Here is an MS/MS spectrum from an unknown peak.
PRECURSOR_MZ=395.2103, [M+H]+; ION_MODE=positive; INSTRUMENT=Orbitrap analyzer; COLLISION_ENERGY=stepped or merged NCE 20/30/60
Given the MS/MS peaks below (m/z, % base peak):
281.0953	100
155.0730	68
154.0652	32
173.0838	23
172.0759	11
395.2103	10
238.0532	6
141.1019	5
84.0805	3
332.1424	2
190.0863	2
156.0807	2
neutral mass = 394.2039
diagnostic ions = 84.0805 = tetrahydropyridinium (piperidine type)
formula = C19H30N4O3S
smiles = CNC1CCCN(C(=O)c2cc(S(=O)(=O)N(C)C)ccc2N2CCCC2)C1
